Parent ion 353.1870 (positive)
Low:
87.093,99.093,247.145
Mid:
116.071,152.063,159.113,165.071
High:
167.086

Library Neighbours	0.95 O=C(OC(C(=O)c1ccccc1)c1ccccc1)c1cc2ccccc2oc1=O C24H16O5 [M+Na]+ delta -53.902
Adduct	[M+H]+
Candidate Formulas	C21H24N2O3 (+2.9 ppm), C13H25F5N2O3 (+3.4 ppm), C16H33ClN2S2 (+6.7 ppm); 48 CHNOPSFCl formulas within 10 ppm
Formula	C21H24N2O3
Fragments	167.086 C13H11+, 165.071 C13H9+, 159.113 C7H15N2O2+, 116.071 C5H10NO2+, 99.093 C5H11N2+
Rdbe	11
Smiles	COCC(=O)N1CCN(C(=O)C(c2ccccc2)c2ccccc2)CC1
Instrument	Bruker timsTOF Pro 2
Collision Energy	40 eV
Ccs	186.0
